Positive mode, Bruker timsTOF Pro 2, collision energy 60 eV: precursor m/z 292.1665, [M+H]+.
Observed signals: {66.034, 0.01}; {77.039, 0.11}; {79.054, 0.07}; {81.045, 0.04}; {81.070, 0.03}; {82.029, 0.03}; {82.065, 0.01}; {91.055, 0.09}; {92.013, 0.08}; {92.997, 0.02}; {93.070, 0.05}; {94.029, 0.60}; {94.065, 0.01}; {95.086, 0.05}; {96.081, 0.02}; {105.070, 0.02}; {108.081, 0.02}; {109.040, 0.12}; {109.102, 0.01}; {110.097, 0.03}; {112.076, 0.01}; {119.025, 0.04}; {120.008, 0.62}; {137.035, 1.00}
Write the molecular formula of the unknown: C15H21N3O3. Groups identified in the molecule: amide; pyrrolidine. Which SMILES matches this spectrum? CC1N(C(=O)c2cc(C(N)=O)c[nH]2)CCC12CCOCC2.
